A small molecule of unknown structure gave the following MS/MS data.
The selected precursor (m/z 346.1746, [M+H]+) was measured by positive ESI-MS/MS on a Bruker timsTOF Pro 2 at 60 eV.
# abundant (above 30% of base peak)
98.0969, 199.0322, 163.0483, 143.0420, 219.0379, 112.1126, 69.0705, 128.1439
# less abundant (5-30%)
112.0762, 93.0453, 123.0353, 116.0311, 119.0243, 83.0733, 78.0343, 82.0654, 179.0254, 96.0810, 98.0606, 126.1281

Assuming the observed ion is [M+H]+, M is 346.1746 - 1.0073 = 345.1673 Da.
10 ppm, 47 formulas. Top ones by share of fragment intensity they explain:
C17H26F2NO2P +1.2 ppm, 85%
C16H22F3N3O2 +2.6 ppm, 90%
C14H19N9O2 +3.3 ppm, 80%
C19H21F2N3O +6.0 ppm, 86%
Unlike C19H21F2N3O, C16H22F3N3O2 can explain m/z 163.0483, namely as C6H6F3N2+.
Selected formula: C16H22F3N3O2 (error +2.6 ppm, RDBE 6).
Diagnostic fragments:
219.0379 C8H6F3N2O2+, loss of C8H17N
199.0322 C8H5F2N2O2+, loss of C8H18FN
163.0483 C6H6F3N2+, loss of C10H17NO2
143.0420 C6H5F2N2+, loss of C10H18FNO2
98.0969 C6H12N+, loss of C10H11F3N2O2
For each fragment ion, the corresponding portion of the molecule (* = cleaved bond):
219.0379 *C(=O)Nc1cccn(CC(F)(F)F)c1=O
Formula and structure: C16H22F3N3O2; CC1CCN(C(=O)Nc2cccn(CC(F)(F)F)c2=O)CC1(C)C
This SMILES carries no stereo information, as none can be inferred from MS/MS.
